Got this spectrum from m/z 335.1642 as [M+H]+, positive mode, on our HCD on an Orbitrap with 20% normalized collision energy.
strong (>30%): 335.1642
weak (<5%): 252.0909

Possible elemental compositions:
C14H23F5O3 (+0.6 ppm), C15H22N6OS (-2.0 ppm), C17H25F3OS (-2.7 ppm); 22 CHNOPSFCl formulas within 5 ppm
Assigned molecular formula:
C15H22N6OS
Identified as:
N,N-DIETHYL-1-METHYL-4-(THIOMORPHOLIN-4-YL)-1H-PYRAZOLO[3,4-D]PYRIMIDINE-6-CARBOXAMIDE
Annotation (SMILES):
CCN(CC)C(=O)c1nc(N2CCSCC2)c2cnn(C)c2n1
